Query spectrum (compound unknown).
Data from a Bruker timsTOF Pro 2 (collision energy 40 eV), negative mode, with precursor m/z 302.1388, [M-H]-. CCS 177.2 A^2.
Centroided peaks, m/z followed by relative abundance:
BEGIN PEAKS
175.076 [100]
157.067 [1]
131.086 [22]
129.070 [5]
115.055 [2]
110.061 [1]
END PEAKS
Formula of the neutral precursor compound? C17H21NO4. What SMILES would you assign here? Cc1ccccc1C1CC1C(=O)N1CCOC(CC(=O)O)C1.
